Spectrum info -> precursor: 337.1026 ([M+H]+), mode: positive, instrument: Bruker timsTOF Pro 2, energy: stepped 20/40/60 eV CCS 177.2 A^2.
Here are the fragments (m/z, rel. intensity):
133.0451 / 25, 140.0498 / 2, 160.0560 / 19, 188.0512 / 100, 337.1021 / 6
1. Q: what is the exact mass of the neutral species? 336.0944
2. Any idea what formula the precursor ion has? C16H18FN2O3S+
3. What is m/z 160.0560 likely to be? C10H7FN+
4. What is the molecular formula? C16H17FN2O3S
5. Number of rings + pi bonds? 9
6. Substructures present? amide; sulfone; benzene ring; aryl fluoride
7. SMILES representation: CCS(=O)(=O)C1CN(C(=O)c2c[nH]cc2-c2ccc(F)cc2)C1
